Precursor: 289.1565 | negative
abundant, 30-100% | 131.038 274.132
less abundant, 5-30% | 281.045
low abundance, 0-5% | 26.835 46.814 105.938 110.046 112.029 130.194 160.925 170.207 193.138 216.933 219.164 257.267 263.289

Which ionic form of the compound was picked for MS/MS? [M-H]-. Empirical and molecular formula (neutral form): C16H22N2O3. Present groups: amide, alcohol, methoxy, benzene ring, indole. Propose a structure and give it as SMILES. CCCC(C)(CO)NC(=O)c1cc2cc(OC)ccc2[nH]1. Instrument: Bruker timsTOF Pro 2. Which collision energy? 40 eV.
